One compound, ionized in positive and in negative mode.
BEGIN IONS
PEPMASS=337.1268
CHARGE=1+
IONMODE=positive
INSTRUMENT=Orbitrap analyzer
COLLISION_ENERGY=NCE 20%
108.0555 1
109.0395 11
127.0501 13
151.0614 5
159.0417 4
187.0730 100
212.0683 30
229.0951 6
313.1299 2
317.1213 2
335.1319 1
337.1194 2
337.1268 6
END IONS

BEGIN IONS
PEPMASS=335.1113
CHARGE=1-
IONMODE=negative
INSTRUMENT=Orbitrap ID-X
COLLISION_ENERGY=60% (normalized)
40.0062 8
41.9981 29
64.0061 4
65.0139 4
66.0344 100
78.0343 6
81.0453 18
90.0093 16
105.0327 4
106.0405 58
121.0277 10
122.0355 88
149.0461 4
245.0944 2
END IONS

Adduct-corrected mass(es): 336.1195 from 337.1268 as [M+H]+; 336.1186 from 335.1113 as [M-H]-.
- Formula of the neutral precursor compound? C16H15F3N4O
- Which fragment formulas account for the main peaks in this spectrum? from the [M-H]- precursor, 149.0461 C6H5N4O-, 81.0453 C4H5N2-, 66.0344 C4H4N-, 64.0061 C3N2-, 40.0062 CN2-
- Write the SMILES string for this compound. C(F)(F)(F)c1cccc(C(C)(C)c2noc(-c3cc(C)[nH]n3)n2)c1
- Any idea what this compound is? 5-(5-methyl-1H-pyrazol-3-yl)-3-{2-[3-(trifluoromethyl)phenyl]propan-2-yl}-1,2,4-oxadiazole
